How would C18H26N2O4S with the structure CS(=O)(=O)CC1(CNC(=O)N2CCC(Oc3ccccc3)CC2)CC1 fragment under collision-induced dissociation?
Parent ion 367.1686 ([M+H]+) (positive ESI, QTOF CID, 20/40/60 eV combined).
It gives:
- ABUNDANT [30-100%]: 77.039 [C6H5+], 84.081 [C5H10N+], 107.050 [C7H7O+], 110.061 [C6H8NO+], 176.071 [C10H10NO2+], 178.123 [C11H16NO+], 204.102 [C12H14NO2+], 367.169 [C18H27N2O4S+]
- LESS ABUNDANT [5-30%]: 105.070 [C8H9+], 133.065 [C9H9O+], 147.047 [C6H11O2S+], 273.127 [C12H21N2O3S+]
